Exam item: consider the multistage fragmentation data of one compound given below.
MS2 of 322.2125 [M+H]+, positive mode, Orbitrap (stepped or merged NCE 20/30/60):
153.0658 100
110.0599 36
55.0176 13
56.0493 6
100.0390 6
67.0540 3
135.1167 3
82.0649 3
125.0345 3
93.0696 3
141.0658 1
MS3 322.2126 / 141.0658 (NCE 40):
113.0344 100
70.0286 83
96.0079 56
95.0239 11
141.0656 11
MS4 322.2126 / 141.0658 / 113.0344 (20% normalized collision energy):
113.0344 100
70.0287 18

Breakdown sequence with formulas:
C17H28N3O3+, minus C11H19NO gives C6H9N2O2+, minus C2H4 gives C4H5N2O2+
1. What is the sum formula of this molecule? C17H27N3O3
2. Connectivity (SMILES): CCn1cc(CNC(=O)CCCC2CCCCC2)c(=O)[nH]c1=O
